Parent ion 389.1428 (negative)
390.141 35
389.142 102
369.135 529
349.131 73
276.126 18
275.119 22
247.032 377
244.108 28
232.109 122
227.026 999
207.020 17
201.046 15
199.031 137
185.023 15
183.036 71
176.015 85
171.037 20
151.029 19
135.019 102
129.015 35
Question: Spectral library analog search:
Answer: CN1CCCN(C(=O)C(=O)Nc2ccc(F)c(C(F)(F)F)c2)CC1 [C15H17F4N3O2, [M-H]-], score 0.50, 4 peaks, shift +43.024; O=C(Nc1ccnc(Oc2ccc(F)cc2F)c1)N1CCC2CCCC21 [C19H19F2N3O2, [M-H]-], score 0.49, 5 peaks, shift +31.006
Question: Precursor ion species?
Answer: [M-H]-
Question: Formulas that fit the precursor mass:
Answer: C19H20F2N4O3 (-0.7 ppm), C16H24ClF5N2O (+0.9 ppm), C12H17F3N10O2 (+3.3 ppm), C22H28ClO2P (-3.8 ppm); 126 CHNOPSFCl formulas within 10 ppm
Question: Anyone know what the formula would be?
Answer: C19H20F2N4O3
Question: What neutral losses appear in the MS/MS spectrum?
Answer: FH (hydrogen fluoride) to 369.135
Question: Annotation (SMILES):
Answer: c1cc(Oc2cccc(F)c2F)ncc1NC(=O)N1CCN2CCOCC2C1
Question: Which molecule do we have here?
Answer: N-[6-(2,3-difluorophenoxy)pyridin-3-yl]-octahydropyrazino[2,1-c][1,4]oxazine-8-carboxamide
Question: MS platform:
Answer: Bruker timsTOF Pro 2
Question: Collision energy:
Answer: 40 eV
Question: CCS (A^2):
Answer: 209.6
